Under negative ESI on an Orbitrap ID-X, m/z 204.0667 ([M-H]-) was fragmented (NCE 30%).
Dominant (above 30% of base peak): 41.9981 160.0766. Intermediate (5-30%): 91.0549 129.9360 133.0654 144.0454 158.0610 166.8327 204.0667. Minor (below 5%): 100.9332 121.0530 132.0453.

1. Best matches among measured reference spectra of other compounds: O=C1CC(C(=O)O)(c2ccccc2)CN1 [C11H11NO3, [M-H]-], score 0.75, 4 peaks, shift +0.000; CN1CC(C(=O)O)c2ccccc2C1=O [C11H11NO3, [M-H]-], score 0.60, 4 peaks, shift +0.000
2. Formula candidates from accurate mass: C11H11NO3 (+0.4 ppm), C9H13F2NS (+1.5 ppm), C6H12ClN5O (+4.6 ppm)
3. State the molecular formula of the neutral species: C11H11NO3
4. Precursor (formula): C11H10NO3-
5. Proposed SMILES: CC(C(=O)O)N1Cc2ccccc2C1=O
